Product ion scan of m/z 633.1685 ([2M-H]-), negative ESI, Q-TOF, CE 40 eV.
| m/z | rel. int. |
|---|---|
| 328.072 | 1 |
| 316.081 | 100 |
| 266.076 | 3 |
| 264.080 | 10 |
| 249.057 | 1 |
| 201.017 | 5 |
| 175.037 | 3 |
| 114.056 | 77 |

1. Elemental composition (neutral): C14H14F3NO4
2. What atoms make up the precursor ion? C28H27F6N2O8-
3. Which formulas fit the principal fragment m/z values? 201.017 C9H4F3O2-, 114.056 C5H8NO2-
4. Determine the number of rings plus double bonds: 7
5. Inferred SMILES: O=C(O)C1CCN(C(=O)Cc2ccc(OC(F)(F)F)cc2)C1
